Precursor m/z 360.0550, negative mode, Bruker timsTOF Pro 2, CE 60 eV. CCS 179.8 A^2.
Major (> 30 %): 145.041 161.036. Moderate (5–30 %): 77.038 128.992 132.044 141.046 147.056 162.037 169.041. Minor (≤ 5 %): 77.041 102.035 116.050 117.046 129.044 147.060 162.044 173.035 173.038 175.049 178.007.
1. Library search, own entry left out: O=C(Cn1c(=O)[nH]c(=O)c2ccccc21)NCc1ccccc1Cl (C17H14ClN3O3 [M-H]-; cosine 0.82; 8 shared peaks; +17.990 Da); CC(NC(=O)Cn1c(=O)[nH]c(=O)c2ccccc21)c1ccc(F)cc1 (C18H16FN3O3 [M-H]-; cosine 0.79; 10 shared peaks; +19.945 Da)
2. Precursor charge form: [M-H]-
3. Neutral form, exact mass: 361.0629
4. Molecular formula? C17H13ClFN3O3
5. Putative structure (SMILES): O=C(Cn1c(=O)[nH]c(=O)c2ccccc21)NCc1ccc(Cl)cc1F
